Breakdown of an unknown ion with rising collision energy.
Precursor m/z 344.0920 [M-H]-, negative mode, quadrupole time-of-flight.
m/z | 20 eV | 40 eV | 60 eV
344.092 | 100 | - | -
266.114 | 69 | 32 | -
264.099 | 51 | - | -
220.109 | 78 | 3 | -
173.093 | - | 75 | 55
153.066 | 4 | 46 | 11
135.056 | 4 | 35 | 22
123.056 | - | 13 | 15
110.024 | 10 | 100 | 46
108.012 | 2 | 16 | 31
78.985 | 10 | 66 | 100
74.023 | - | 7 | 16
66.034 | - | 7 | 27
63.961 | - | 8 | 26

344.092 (C13H18N3O6S-) is most intense at low collision energy but is overtaken by 78.985 (CH3O2S-) at high collision energy.
Write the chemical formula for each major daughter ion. 266.114 C12H16N3O4-; 264.099 C12H14N3O4-; 220.109 C11H14N3O2-; 173.093 C7H13N2O3-; 153.066 C7H9N2O2-; 135.056 C7H7N2O-; 123.056 C6H7N2O-; 110.024 C5H4NO2-
Formula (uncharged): C13H19N3O6S
Annotation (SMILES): CS(=O)(=O)N(CC(=O)O)CC1CN(C(=O)c2ccc[nH]2)CCO1
Molecule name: 2-(N-{[4-(1H-pyrrole-2-carbonyl)morpholin-2-yl]methyl}methanesulfonamido)acetic acid
